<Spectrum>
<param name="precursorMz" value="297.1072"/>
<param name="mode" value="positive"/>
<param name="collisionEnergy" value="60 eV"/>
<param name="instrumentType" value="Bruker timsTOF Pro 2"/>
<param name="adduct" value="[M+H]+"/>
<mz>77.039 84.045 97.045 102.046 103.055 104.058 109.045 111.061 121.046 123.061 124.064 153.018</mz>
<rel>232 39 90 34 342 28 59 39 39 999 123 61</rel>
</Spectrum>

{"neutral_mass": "296.0995", "precursor_ion": "C14H18FN2O2S+", "fragments": "153.018 C8H6FS+; 123.061 C8H8F+; 121.046 C8H6F+; 109.045 C7H6F+; 103.055 C8H7+; 97.045 C6H6F+; 84.045 C4H6NO+; 77.039 C6H5+", "diagnostic_ions": "109.045 = fluorobenzyl, 77.039 = phenyl", "formula": "C14H17FN2O2S", "rdbe": "7", "groups": "amide, lactam, thioether, benzene ring, aryl fluoride", "smiles": "CSCc1cc(F)ccc1CNC(=O)C1CCC(=O)N1"}
